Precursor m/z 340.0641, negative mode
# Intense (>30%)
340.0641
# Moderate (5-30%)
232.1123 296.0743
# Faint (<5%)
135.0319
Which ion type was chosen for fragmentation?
[M-H]-
What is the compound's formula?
C18H15NO4S
Write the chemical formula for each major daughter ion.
296.0743 C17H14NO2S-
What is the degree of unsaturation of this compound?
12
Proposed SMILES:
Cc1ccc(S(=O)(=O)Nc2ccccc2C(=O)O)c2ccccc12
Instrument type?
Orbitrap ID-X
Collision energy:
NCE 20%
